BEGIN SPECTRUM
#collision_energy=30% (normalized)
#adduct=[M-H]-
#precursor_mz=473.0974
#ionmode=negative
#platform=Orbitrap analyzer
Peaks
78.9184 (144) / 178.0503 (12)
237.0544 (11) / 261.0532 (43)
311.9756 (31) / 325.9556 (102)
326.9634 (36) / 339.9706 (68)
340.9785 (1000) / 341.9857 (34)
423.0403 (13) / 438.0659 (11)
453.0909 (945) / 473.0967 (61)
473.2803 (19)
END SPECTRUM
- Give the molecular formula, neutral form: C22H24BrFN4O2
- Proposed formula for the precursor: C22H23BrFN4O2-
- Name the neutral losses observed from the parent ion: FH (hydrogen fluoride) to 453.0909
- Class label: Diazanaphthalenes / Benzodiazines
- Compound: Vandetanib
- Predicted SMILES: N1(C)CCC(COc2cc3ncnc(Nc4ccc(Br)cc4F)c3cc2OC)CC1
